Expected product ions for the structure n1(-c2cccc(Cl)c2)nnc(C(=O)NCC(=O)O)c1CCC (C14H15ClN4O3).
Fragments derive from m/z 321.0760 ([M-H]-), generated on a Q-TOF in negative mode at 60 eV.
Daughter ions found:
[74.024, 0.25](C2H4NO2-) [100.003, 1.00](C3H2NO3-) [109.078, 0.64] [126.011, 0.47] [163.016, 0.42] [163.020, 0.24] [197.070, 0.16] [220.052, 0.24]
